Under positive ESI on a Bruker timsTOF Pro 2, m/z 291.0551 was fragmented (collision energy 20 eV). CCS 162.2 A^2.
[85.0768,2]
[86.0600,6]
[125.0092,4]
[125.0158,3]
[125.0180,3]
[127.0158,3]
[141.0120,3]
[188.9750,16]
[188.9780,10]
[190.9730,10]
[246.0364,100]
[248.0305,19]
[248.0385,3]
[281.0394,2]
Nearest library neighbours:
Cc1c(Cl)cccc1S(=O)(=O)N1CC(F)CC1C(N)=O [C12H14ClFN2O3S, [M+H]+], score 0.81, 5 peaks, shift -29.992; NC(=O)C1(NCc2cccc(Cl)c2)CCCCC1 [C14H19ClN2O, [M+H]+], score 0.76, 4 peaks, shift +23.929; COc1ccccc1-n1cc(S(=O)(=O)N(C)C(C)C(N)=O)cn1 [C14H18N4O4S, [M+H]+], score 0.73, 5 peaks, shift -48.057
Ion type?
[M+H]+
Which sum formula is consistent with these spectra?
C11H15ClN2O3S
Diagnostic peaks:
125.0158 = chlorobenzyl
Putative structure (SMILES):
Cc1cc(Cl)ccc1S(=O)(=O)NC(C)(C)C(N)=O
